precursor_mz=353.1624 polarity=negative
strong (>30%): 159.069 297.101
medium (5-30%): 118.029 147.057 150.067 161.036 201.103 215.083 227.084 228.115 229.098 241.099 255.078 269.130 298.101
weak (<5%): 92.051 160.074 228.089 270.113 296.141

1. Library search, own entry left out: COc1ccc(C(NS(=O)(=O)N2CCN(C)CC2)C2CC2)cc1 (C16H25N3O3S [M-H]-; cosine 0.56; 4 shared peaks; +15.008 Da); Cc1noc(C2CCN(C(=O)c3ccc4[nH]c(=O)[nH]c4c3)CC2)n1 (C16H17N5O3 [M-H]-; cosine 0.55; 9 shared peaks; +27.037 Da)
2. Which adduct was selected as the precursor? [M-H]-
3. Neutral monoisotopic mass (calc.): 354.1692
4. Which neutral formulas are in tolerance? C19H22N4O3 (+1.4 ppm), C13H24F2N4O5 (-5.1 ppm), C14H28F2N4S2 (-7.5 ppm); 54 CHNOPSFCl formulas within 10 ppm
5. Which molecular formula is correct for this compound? C19H22N4O3
6. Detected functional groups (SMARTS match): amide, benzene ring, piperidine
7. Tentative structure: C1CN(C(=O)c2ccc(NC(=O)C3CC3)cc2)CCC1c1nc(C)no1
8. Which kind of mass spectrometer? Bruker timsTOF Pro 2
9. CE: 60 eV
10. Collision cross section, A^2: 200.8
